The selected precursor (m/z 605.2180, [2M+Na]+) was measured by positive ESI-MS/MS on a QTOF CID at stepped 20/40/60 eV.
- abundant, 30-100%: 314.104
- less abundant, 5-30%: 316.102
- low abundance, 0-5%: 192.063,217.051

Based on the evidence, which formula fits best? C12H21NO5S
For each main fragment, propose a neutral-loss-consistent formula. 314.104 C12H21NNaO5S+, 192.063 C8H11NNaO3+
Connectivity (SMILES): CC(C)CS(=O)(=O)CCC(=O)N1CCCC1C(=O)O
